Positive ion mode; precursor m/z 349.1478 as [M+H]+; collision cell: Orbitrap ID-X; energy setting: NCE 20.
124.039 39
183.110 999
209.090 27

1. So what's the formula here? C14H19F3N4O3
2. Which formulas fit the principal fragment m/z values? 183.110 C7H14F3N2+, 124.039 C6H6NO2+
3. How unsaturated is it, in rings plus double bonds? 6
4. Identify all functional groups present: amide, tertiary amine, urea, piperazine, furan, trifluoromethyl
5. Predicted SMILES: CC1CN(C(=O)NCc2ccc(C(N)=O)o2)CCN1CC(F)(F)F
